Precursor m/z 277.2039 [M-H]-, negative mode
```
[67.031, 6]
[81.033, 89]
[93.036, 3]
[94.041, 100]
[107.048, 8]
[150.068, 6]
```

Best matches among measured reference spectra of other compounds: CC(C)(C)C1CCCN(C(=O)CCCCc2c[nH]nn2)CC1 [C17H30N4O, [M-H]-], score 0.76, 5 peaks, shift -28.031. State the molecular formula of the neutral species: C15H26N4O. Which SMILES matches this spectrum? CC1CCC(N(C)C(=O)CCCCc2c[nH]nn2)CC1. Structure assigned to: N-methyl-N-(4-methylcyclohexyl)-5-(1H-1,2,3-triazol-4-yl)pentanamide. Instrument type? Bruker timsTOF Pro 2. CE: 60 eV. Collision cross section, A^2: 167.8.
